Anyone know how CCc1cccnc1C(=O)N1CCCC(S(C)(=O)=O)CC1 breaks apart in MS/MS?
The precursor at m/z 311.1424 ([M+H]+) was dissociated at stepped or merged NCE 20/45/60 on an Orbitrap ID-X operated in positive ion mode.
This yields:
79.0539 = 6, 96.0440 = 7, 106.0649 = 100, 124.0756 = 18, 152.0705 = 14, 231.1494 = 6, 311.1427 = 57
